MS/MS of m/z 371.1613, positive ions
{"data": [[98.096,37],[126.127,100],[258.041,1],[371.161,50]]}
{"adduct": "[M+H]+", "candidate_formulas": "C13H19F5N6O (-0.1 ppm), C21H26N2S2 (+0.8 ppm), C10H20F2N8O5 (+4.2 ppm); 44 CHNOPSFCl formulas within 5 ppm", "formula": "C21H26N2S2", "fragments": "126.127 C8H16N+; 98.096 C6H12N+", "class": "Benzothiazines / Phenothiazines", "groups": "tertiary amine, aniline nitrogen, thioether, benzene ring, piperidine", "name": "thioridazine", "smiles": "CSc1ccc2c(c1)N(CCC1CCCCN1C)c1ccccc1S2", "instrument": "Orbitrap ID-X", "collision_energy": "20% (normalized)"}
